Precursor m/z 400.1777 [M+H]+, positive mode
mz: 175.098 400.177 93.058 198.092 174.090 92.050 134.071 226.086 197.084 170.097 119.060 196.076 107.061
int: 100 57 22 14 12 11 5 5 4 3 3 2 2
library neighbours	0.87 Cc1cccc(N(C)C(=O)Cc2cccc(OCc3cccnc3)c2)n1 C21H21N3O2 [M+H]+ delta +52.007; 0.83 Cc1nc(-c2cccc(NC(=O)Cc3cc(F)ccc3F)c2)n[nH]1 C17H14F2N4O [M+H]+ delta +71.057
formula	C23H21N5O2
precursor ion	C23H22N5O2+
groups	amide; benzene ring; pyridine
smiles	Cc1n[nH]c(-c2ccc(NC(=O)Cc3cccc(OCc4cccnc4)c3)cc2)n1
instrument	Bruker timsTOF Pro 2
collision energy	20/40/60 eV combined
ccs	191.3
